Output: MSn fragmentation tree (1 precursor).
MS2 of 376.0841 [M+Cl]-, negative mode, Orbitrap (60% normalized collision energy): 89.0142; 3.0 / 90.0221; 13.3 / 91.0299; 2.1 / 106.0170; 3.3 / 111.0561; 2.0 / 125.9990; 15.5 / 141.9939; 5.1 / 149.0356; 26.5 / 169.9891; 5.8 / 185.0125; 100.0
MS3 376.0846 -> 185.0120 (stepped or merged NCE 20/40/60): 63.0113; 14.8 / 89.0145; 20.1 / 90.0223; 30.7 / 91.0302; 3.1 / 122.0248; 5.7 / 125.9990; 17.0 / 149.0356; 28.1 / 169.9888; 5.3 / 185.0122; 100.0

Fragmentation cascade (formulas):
C15H20Cl2N3O4- -(C8H14ClNO2)-> C7H6ClN2O2-
Which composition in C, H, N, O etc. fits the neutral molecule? C15H20ClN3O4
Structure, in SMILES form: C1(CNC(=O)Nc2cnc(C(=O)OC)c(Cl)c2)CCCC(C)O1
